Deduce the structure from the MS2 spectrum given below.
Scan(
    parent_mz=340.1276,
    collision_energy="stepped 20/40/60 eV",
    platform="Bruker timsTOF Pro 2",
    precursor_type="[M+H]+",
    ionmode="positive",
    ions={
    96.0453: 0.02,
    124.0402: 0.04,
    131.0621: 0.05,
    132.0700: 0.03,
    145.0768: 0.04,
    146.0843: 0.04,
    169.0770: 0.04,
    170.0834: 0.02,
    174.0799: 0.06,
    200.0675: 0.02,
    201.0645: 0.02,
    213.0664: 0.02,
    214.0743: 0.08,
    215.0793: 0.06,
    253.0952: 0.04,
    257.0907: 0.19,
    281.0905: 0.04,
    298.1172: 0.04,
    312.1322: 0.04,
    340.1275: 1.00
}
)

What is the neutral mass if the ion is [M+H]+? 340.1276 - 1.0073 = 339.1203 Da.
Mass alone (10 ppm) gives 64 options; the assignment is C16H16F3N3O2, error +2.5 ppm, RDBE 9.
Peak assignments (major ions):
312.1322 C15H17F3N3O+, loss of carbon monoxide (CO)
298.1172 C14H15F3N3O+, loss of C2H2O
215.0793 C10H10F3N2+, loss of C6H7NO2
214.0743 C12H10N2O2+, loss of C4H7F3N
124.0402 C6H6NO2+, loss of C10H11F3N2
Match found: C16H16F3N3O2 / Cc1nc(C)c(C(=O)N2CCN(CC(F)(F)F)c3ccccc32)o1
